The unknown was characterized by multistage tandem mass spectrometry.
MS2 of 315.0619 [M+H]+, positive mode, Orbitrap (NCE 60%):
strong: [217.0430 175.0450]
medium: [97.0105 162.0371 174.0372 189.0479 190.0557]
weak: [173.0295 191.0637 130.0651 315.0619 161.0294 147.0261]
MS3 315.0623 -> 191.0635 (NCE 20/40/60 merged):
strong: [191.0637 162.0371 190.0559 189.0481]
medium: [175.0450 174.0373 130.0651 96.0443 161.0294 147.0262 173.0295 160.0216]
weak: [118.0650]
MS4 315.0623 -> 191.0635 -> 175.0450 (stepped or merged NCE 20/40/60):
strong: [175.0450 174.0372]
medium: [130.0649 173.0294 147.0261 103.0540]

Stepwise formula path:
C16H15N2OS2+ -(C6H4OS)-> C10H11N2S+ -(H2N)-> C10H9NS+
1. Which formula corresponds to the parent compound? C16H14N2OS2
2. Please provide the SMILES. O=C(Cc1ccsc1)NCc1ccnc(-c2cccs2)c1
